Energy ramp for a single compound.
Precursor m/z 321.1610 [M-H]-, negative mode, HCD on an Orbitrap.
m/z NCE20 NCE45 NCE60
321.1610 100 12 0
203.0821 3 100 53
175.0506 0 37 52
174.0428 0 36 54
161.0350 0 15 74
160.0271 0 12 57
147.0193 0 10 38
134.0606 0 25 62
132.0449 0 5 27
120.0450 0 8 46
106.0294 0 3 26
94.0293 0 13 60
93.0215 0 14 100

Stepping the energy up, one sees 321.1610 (C20H21N2O2-) lose its lead to 93.0215 (C5H3NO-).
fragments	203.0821 C11H11N2O2-, 175.0506 C9H7N2O2-, 174.0428 C9H6N2O2-, 161.0350 C8H5N2O2-, 160.0271 C8H4N2O2-, 147.0193 C7H3N2O2-, 134.0606 C8H8NO-, 106.0294 C6H4NO-
formula	C20H22N2O2
smiles	Cc1ccccc1C1CC(N(C(=O)c2cncc(O)c2)C2CC2)C1
